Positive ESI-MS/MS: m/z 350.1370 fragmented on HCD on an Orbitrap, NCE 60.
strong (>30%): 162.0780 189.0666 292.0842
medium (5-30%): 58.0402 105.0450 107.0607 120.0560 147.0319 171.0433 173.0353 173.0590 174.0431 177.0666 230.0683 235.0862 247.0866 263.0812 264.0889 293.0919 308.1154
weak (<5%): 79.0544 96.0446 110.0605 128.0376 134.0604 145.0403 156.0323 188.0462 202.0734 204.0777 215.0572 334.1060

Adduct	[M+H]+
Neutral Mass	349.1287
Precursor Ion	C17H16N7O2+
Fragments	334.1060 C16H12N7O2+, 189.0666 C10H9N2O2+, 177.0666 C9H9N2O2+, 174.0431 C9H6N2O2+, 173.0353 C9H5N2O2+, 162.0780 C7H8N5+, 145.0403 C8H5N2O+, 128.0376 C8H4N2+
Formula	C17H15N7O2
Rdbe	14
Class	Benzodiazines
Groups	methoxy; aniline nitrogen; benzene ring; pyridine; pyrimidine
Smiles	COc1cc2ncnc(-n3nc(-c4ccccn4)nc3N)c2cc1OC
